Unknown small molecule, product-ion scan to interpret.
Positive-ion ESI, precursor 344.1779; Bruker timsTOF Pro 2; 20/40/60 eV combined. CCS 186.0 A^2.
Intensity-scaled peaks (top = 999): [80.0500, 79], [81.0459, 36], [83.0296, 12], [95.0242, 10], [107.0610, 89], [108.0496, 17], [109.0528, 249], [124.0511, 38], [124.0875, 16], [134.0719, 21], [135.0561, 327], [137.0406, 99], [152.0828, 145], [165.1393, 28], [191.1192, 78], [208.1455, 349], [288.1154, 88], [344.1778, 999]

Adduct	[M+H]+
Formula	C19H22FN3O2
Smiles	C1CC1c1c(C(=O)NC2COc3cccc(F)c32)cnn1CC(C)C
